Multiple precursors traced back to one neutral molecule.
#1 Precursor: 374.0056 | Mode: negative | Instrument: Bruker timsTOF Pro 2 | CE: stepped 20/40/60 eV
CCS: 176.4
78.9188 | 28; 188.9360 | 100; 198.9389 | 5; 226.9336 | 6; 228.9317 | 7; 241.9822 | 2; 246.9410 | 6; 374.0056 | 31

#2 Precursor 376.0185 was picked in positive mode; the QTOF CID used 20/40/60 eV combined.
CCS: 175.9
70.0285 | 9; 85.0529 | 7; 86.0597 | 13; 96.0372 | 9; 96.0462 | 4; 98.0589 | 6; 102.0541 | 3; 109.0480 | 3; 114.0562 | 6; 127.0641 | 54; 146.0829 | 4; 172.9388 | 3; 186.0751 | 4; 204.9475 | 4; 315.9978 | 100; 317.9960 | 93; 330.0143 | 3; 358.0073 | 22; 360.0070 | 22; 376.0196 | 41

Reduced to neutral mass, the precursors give 375.0129 from 374.0056 as [M-H]-, 375.0112 from 376.0185 as [M+H]+.
formula	C14H15BrFNO5
fragments	from the [M+H]+ precursor, 358.0073 C14H14BrFNO4+, 315.9978 C12H12BrFNO3+, 127.0641 C6H9NO2+, 96.0372 C6H5F+, 86.0597 C4H8NO+
smiles	O=C(O)CC1CN(C(=O)COc2ccc(Br)cc2F)CCO1
